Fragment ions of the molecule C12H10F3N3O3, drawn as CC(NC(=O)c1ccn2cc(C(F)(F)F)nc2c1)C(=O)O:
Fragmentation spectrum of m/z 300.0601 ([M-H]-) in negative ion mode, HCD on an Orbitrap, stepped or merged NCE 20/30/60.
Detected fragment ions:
88.000	115
98.003	40	C7N-
125.014	26	C8HN2-
145.020	24	C8H2FN2-
159.017	66
185.032	999	C8H4F3N2-
256.070	483	C11H9F3N3O-
300.060	140	C12H9F3N3O3-
